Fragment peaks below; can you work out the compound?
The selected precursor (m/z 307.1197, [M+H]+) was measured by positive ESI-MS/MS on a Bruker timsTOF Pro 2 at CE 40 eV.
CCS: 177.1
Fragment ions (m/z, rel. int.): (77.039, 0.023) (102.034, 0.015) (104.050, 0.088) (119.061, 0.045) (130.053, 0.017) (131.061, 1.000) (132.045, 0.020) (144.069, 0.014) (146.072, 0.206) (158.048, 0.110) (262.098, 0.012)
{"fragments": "158.048 C9H6N2O+; 146.072 C8H8N3+; 131.061 C8H7N2+", "formula": "C17H14N4O2", "rdbe": "13", "groups": "amide; nitrile; benzene ring; imidazole", "smiles": "N#Cc1ccc(OCC(=O)NCc2nc3ccccc3[nH]2)cc1"}
